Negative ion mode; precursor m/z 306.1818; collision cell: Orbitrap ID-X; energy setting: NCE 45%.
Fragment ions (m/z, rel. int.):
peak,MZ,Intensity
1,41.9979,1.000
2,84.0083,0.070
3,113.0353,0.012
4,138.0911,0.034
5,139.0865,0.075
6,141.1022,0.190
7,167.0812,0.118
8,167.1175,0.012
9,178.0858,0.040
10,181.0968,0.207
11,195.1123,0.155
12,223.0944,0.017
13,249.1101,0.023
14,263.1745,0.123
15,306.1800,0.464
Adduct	[M-H]-
Neutral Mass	307.1896
Formula	C16H25N3O3
Fragments	263.1745 C15H23N2O2-; 195.1123 C10H15N2O2-; 181.0968 C9H13N2O2-; 141.1022 C7H13N2O-; 41.9979 CNO-
Neutral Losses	CHNO (isocyanic acid) to 263.1745
Diagnostic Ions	41.9979 = cyanate
Smiles	CC1CCCCC12NC(=O)N(CC(=O)NC1CCCC1)C2=O
